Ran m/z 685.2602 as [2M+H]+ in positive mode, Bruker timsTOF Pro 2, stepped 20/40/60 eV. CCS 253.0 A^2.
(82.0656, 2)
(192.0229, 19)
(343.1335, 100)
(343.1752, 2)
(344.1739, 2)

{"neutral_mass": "342.1263", "formula": "C16H18N6OS", "rdbe": "11", "groups": "amide; piperidine; imidazole; pyrazole; thiazole", "smiles": "s1cc(C(=O)N2CCC(c3ncc[nH]3)CC2)nc1-c1cnn(C)c1", "name": "4-(1H-imidazol-2-yl)-1-[2-(1-methyl-1H-pyrazol-4-yl)-1,3-thiazole-4-carbonyl]piperidine"}
